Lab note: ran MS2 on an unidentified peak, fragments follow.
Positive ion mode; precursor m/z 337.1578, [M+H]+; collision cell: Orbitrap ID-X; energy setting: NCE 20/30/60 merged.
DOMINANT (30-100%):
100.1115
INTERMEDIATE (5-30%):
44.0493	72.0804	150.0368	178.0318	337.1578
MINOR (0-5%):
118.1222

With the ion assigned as [M+H]+, the free molecule has mass 337.1578 - 1.0073 = 336.1505.
Mass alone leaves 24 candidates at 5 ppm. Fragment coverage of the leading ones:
C17H24N2O3S -0.7 ppm, 100%
C11H23F3N2O6 -0.9 ppm, 95%
C11H25N6O2PS +2.4 ppm, 94%
Final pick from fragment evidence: C17H24N2O3S, at -0.7 ppm, RDBE 7.
Proposed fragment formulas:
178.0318 C9H8NOS+, loss of C8H17NO2
150.0368 C8H8NS+, loss of C9H17NO3
100.1115 C6H14N+, loss of C11H11NO3S
72.0804 C4H10N+, loss of C13H15NO3S
44.0493 C2H6N+, loss of C15H19NO3S
Correct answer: CCN(CC)CCOC(=O)CC1(C)Sc2ccccc2NC1=O with formula C17H24N2O3S
